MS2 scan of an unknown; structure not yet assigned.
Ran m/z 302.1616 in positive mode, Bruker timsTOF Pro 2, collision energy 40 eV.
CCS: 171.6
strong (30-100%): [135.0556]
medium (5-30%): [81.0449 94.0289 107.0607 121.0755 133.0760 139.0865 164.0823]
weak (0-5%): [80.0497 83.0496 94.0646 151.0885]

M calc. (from [M+H]+): 302.1616 - 1.0073 = 301.1543 Da
Mass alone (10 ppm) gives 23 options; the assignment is C15H19N5O2, error +1.5 ppm, RDBE 9.
Which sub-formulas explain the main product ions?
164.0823 C8H10N3O+, loss of C7H10N2O
139.0865 C7H11N2O+, loss of C8H9N3O
135.0556 C7H7N2O+, loss of C8H13N3O
133.0760 C8H9N2+, loss of C7H11N3O2
121.0755 C7H9N2+, loss of C8H11N3O2
107.0607 C6H7N2+, loss of C9H13N3O2
94.0646 C6H8N+, loss of C9H12N4O2
94.0289 C5H4NO+, loss of C10H16N4O
81.0449 C4H5N2+, loss of C11H15N3O2
Which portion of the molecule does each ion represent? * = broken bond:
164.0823 *CNC(=O)c1cnc(C)nc1C
139.0865 *C1CCOC1c1cn[nH]c1
135.0556 *C(=O)c1cnc(C)nc1C
107.0607 *c1cnc(C)nc1C
The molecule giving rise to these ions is Cc1ncc(C(=O)NCC2CCOC2c2cn[nH]c2)c(C)n1 (C15H19N5O2).
